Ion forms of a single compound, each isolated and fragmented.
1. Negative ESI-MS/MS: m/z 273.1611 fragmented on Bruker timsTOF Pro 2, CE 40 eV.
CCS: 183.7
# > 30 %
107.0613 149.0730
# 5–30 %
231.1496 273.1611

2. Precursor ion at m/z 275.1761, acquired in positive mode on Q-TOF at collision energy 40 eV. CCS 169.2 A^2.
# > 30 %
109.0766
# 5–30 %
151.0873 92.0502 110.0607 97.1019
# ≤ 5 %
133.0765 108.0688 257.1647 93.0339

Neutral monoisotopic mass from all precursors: 274.1684 from 273.1611 as [M-H]-; 274.1688 from 275.1761 as [M+H]+.
1. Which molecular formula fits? C16H22N2O2
2. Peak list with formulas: from the [M+H]+ precursor, 151.0873 C8H11N2O+; 110.0607 C6H8NO+; 109.0766 C6H9N2+; 97.1019 C7H13+; 92.0502 C6H6N+
3. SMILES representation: CC(=O)Nc1cccc(NC(=O)CC2CCCCC2)c1
